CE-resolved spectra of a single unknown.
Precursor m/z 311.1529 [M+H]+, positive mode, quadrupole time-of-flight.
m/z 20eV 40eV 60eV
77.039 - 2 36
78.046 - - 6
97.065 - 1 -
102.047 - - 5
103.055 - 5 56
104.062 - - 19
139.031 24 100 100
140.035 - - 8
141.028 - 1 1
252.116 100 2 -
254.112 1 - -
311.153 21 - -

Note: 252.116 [C14H19ClNO+] is the top peak at low CE, replaced by 139.031 [C8H8Cl+] once the energy is high.
1. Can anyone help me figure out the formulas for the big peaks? 252.116 C14H19ClNO+, 139.031 C8H8Cl+, 103.055 C8H7+, 77.039 C6H5+
2. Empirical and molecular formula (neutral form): C16H23ClN2O2
3. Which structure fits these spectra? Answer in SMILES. c1(C)ccc(CNC(CC(N)=O)C2CCOCC2)cc1Cl
